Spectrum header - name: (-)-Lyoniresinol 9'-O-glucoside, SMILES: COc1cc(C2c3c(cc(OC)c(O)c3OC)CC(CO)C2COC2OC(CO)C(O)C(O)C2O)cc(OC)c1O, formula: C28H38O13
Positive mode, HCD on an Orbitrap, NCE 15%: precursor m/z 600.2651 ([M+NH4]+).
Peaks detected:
strong (>30%): 249.1123 [C14H17O4+] 267.1229 [C14H19O5+]
medium (5-30%): 251.1280 [C14H19O4+]
